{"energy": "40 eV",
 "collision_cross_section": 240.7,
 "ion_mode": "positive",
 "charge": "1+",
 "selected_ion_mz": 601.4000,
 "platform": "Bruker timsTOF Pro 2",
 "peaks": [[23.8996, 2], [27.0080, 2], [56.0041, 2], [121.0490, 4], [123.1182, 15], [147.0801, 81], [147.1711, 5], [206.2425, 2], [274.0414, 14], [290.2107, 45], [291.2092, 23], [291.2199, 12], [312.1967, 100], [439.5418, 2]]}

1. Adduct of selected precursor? [2M+Na]+
2. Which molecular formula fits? C18H27NO2
3. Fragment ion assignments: 147.0801 C10H11O+
4. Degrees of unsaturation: 6
5. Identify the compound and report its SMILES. C1C(CO)CCCC1CNC(=O)c1c(C)cc(C)cc1C
